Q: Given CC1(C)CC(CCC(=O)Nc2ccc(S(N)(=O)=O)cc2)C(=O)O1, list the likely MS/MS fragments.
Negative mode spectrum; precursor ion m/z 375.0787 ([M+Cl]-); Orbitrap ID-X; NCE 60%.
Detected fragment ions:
above 30% of base peak:
171.0224
5-30%:
77.9649 [NO2S-]; 78.9727 [HNO2S-]
below 5%:
295.1112 [C14H19N2O3S-]
